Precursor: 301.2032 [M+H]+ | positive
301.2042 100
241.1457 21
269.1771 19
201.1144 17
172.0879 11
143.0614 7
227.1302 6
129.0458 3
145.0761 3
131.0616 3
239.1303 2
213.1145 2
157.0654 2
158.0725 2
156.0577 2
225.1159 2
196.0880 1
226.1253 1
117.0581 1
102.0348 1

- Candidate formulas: C14H25FN4O2 (-0.8 ppm), C15H29N2O2P (-2.5 ppm), C17H24N4O (+3.0 ppm), C11H26F2N4O3 (-4.6 ppm), C16H28O5 (+7.5 ppm); 11 CHNOPSFCl formulas within 10 ppm
- Formula: C17H24N4O
- Exercise: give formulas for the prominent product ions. 269.1771 C16H21N4+, 241.1457 C14H17N4+, 201.1144 C11H13N4+
- Give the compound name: 2-(4-methoxy-3-methylpiperidin-1-yl)-N,N-dimethylquinazolin-4-amine
- Candidate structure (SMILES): C1CC(OC)C(C)CN1c1nc(N(C)C)c2ccccc2n1
- Which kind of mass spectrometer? Bruker timsTOF Pro 2
- Collision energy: 20/40/60 eV combined
- CCS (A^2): 173.3
